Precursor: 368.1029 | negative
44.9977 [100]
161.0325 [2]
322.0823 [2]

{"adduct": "[M+HCOO]-", "formula": "C13H17N5O3S", "precursor_ion": "C14H18N5O5S-", "smiles": "Cn1nnnc1-c1cccc(S(=O)(=O)N2CCC(CO)C2)c1", "instrument": "Orbitrap ID-X", "collision_energy": "NCE 20%"}
